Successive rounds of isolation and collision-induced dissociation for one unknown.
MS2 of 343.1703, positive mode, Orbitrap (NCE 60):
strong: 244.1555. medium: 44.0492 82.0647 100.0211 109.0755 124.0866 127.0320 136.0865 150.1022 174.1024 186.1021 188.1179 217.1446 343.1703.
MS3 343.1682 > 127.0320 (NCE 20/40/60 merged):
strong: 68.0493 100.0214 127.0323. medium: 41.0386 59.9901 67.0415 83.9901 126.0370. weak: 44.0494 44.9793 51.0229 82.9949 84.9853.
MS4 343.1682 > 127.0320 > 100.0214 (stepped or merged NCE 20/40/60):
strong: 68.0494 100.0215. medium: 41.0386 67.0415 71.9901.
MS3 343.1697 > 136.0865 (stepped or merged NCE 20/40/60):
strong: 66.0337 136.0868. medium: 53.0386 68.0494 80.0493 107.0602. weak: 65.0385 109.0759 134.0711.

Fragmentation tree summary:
C17H23N6S+ -(C12H16N4)-> C5H7N2S+ -(CHN)-> C4H6NS+
C17H23N6S+ -(C10H13N3S)-> C7H10N3+
Adduct	[M+H]+
Formula	C17H22N6S
Smiles	Cc1ncnc(N2CC3CN(c4nc(C5CC5)ns4)CC3C2)c1C
Name	4-[5-(3-cyclopropyl-1,2,4-thiadiazol-5-yl)-octahydropyrrolo[3,4-c]pyrrol-2-yl]-5,6-dimethylpyrimidine
